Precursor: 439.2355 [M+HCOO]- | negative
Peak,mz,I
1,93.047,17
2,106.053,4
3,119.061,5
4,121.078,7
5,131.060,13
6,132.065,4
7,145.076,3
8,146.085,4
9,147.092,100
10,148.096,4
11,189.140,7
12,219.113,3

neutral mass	394.2369
formula	C23H30N4O2
smiles	c1(C(=O)N(C)C)cccc(CNC(=O)C2C3CCC2(c2ccnn2C(C)C)C3)c1
instrument	Bruker timsTOF Pro 2
collision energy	60 eV
ccs	208.4
